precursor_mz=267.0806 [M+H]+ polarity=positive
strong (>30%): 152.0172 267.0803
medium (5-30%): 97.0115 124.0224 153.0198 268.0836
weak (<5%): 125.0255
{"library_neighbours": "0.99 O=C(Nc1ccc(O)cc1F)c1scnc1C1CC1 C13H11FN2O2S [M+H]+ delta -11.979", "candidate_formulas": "C7H9F3N6O2 (-2.2 ppm), C12H14N2O3S (+3.0 ppm), C7H14F4N2O2S (+7.9 ppm); 33 CHNOPSFCl formulas within 10 ppm", "formula": "C12H14N2O3S", "name": "2-[N-cyclopropyl-1-(4-cyclopropyl-1,3-thiazol-5-yl)formamido]acetic acid", "smiles": "O=C(O)CN(C(=O)c1scnc1C1CC1)C1CC1", "instrument": "Bruker timsTOF Pro 2", "collision_energy": "20 eV", "ccs": "157.3"}
